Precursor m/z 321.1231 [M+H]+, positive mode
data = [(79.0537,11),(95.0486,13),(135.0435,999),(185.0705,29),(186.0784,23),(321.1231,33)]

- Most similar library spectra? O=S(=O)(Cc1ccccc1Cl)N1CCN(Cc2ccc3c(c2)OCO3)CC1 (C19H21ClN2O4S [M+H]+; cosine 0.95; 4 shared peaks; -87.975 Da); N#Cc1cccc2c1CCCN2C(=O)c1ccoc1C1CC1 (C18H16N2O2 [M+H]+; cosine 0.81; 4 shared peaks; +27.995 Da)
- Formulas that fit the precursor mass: C9H14F2N8O3 (+0.4 ppm), C19H16N2O3 (-0.8 ppm), C15H20F3O2P (+1.6 ppm); 28 CHNOPSFCl formulas within 5 ppm
- What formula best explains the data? C19H16N2O3
- Assign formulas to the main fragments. 135.0435 C8H7O2+
- Likely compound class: Isoquinolines and derivatives / Isoquinolones and derivatives
- Can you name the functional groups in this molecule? amide; methoxy; benzene ring; pyridine
- Annotation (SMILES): N1(C(=O)c2ccccc2OC)CCn2c1cc1ccccc1c2=O
- Which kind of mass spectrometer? Orbitrap ID-X
- Which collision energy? 45% (normalized)
